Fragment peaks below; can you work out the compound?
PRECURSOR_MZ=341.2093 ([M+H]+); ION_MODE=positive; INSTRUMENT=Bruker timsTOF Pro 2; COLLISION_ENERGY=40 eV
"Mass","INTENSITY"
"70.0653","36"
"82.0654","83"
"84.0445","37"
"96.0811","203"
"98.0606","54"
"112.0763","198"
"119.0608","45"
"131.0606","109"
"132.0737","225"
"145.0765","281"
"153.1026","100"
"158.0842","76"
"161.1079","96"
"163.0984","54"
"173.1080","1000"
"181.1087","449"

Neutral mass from [M+H]+: 341.2093 - 1.0073 = 340.2020 Da.
The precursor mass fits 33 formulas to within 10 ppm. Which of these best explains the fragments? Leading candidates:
C15H25FN6O2 -0.8 ppm, 93%
C16H29N4O2P -2.3 ppm, 93%
C18H24N6O +2.5 ppm, 93%
Rather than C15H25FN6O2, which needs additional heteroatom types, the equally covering C18H24N6O is selected (+2.5 ppm, RDBE 10).
How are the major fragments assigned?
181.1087 C8H13N4O+, loss of C10H12N2
173.1080 C11H13N2+, loss of C7H12N4O
161.1079 C10H13N2+, loss of C8H12N4O
158.0842 C10H10N2+, loss of C8H15N4O
145.0765 C9H9N2+, loss of C9H16N4O
131.0606 C8H7N2+, loss of C10H18N4O
112.0763 C6H10NO+, loss of C12H15N5
96.0811 C6H10N+, loss of C12H15N5O
82.0654 C5H8N+, loss of C13H17N5O
ID: c1cccc2nc(CN3CCC(O)(Cn4ccnn4)C3)n(CCC)c12  FORMULA: C18H24N6O
A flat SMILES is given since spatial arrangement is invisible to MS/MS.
